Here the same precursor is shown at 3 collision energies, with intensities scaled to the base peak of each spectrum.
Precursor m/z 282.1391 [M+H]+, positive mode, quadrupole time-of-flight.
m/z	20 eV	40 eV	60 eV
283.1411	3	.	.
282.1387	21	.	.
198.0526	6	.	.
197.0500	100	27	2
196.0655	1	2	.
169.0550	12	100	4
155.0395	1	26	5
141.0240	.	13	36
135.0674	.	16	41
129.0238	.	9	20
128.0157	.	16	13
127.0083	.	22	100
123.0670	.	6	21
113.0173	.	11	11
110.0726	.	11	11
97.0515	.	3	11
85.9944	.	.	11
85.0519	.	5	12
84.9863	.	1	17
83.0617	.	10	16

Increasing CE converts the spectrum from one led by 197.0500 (C7H9N4OS+) to one led by 127.0083 (C3H3N4S+).
Fragments: 197.0500 C7H9N4OS+, 169.0550 C6H9N4S+, 155.0395 C5H7N4S+, 141.0240 C4H5N4S+, 129.0238 C3H5N4S+, 128.0157 C5H6NOS+, 127.0083 C3H3N4S+, 123.0670 C5H7N4+
Formula: C12H19N5OS
Smiles: C=CCn1c(N)nnc1SCC(=O)NCC1CCC1
